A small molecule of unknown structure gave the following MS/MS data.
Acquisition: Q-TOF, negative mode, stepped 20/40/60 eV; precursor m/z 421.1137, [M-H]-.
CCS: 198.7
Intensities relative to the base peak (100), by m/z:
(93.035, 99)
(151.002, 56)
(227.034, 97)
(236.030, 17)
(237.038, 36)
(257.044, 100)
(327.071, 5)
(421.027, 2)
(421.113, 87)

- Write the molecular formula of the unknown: C22H19FN4O2S
- Inferred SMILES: c1ccccc1OCc1c(C(=O)NCc2nnc3n2CCC3)sc2cccc(F)c12
